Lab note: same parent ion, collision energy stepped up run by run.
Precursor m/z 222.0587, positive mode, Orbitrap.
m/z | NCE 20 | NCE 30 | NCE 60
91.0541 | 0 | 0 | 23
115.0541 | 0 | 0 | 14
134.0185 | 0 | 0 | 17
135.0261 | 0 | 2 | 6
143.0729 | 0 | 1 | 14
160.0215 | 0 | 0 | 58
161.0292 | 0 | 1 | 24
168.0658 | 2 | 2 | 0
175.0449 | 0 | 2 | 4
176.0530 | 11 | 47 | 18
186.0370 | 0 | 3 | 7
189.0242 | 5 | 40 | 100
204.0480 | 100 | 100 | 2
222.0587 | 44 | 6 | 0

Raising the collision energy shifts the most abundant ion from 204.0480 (C11H10NOS+) to 189.0242 (C10H7NOS+).
Selected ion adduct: [M+H]+. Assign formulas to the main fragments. 204.0480 C11H10NOS+, 189.0242 C10H7NOS+, 176.0530 C10H10NS+, 161.0292 C9H7NS+, 160.0215 C9H6NS+. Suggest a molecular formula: C11H11NO2S. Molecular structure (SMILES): Cc1ccc(C)n1-c1ccsc1C(=O)O.
